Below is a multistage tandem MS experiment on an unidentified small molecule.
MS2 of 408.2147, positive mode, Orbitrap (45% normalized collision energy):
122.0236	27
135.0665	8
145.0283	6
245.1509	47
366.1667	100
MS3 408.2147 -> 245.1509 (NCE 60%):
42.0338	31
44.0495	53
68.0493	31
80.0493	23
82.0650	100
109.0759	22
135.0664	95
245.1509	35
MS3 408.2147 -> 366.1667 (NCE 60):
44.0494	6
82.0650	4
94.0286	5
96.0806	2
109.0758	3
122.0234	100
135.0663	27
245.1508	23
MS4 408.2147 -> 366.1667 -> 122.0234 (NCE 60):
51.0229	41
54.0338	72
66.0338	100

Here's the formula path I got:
C21H26N7O2+ -(C9H9NO2)-> C12H17N6+
C21H26N7O2+ -(C3H6)-> C18H20N7O2+ -(C12H16N6)-> C6H4NO2+
Adduct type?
[M+H]+
Predicted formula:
C21H25N7O2
Write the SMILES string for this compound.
c1(OC(C)C)ccc(C(=O)N2CC3CN(c4ccc5nnc(C)n5n4)CC3C2)cn1
